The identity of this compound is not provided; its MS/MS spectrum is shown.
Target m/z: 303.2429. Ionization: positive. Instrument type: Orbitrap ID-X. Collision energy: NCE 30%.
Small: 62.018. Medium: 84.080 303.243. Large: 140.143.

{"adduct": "[M+H]+", "formula": "C19H30N2O", "groups": "amide; tertiary amine; benzene ring; pyrrolidine", "smiles": "C1CC(C(=O)Nc2c(C)cc(C)cc2C)N(CCC(C)C)C1"}
